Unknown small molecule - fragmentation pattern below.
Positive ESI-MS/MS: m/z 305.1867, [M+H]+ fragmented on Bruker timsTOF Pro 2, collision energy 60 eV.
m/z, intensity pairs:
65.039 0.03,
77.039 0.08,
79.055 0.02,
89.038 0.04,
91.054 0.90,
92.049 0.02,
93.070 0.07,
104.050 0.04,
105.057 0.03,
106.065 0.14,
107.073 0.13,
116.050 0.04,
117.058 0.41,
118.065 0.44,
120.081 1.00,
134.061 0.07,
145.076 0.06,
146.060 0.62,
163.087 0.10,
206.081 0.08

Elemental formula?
C17H24N2O3
SMILES:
COC(=O)CNc1ccc(C(=O)NC2CCCCC2)cc1C
